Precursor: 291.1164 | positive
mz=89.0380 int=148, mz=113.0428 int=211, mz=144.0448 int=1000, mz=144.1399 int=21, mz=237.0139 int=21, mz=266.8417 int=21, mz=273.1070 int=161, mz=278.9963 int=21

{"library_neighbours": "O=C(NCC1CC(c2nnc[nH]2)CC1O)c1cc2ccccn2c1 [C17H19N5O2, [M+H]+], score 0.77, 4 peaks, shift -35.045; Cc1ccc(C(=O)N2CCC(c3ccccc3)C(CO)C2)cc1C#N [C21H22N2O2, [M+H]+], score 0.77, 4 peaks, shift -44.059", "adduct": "[M+H]+", "neutral_mass": "290.1089", "formula": "C15H18N2O2S", "fragments": "273.1070 C15H17N2OS+; 144.0448 C9H6NO+; 113.0428 C6H9S+", "smiles": "O=C(NCC1(O)CCSCC1)c1cc2ccccc2[nH]1", "instrument": "Bruker timsTOF Pro 2", "collision_energy": "stepped 20/40/60 eV", "ccs": "167.4"}
